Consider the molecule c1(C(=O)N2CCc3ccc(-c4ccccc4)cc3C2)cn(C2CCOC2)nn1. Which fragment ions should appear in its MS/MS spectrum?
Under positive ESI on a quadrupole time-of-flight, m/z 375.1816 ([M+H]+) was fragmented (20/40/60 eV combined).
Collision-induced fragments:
strong (>30%): 140.071 208.113 [C15H14N+]
medium (5-30%): 94.066 165.070 [C13H9+] 166.076 178.078 [C14H10+] 181.101 [C14H13+] 191.085 [C15H11+] 193.092 206.097 [C15H12N+] 217.097 236.107 [C16H14NO+] 347.176 375.182 [C22H23N4O2+]
CCS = 194.9
